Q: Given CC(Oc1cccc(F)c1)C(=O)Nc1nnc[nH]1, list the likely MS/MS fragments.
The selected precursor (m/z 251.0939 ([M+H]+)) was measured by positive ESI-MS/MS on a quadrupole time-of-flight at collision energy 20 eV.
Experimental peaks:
- 30-100%: 111.067; 139.058; 140.069; 85.051
- 5-30%: 233.083; 251.095; 121.051; 84.043; 97.051
- 0-5%: 111.030; 112.063; 149.040
Ion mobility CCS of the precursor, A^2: 160.0
